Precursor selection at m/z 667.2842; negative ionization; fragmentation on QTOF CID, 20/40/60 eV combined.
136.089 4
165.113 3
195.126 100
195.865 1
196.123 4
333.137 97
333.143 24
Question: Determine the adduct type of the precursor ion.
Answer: [2M-H]-
Question: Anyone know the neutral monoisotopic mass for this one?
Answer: 334.1463
Question: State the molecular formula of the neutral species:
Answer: C16H22N4O2S
Question: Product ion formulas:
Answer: 195.126 C9H15N4O-; 136.089 C7H10N3-
Question: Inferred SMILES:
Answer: C1COC(c2nc(CCC)n[nH]2)CN1C(=O)CCc1ccsc1
